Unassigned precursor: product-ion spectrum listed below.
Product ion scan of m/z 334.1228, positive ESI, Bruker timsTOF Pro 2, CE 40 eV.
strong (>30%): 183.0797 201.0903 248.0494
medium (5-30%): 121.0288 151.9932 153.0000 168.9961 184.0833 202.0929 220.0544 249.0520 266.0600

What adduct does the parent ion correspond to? [M+H]+. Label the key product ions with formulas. 266.0600 C11H12N3O3S+, 248.0494 C11H10N3O2S+, 220.0544 C10H10N3OS+, 168.9961 C7H5O3S+. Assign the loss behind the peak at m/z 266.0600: C5H8. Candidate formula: C16H19N3O3S. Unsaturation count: 9. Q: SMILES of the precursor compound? Cc1cc(NC(=O)c2ccc(S(=O)(=O)C3CCCC3)cc2)[nH]n1.
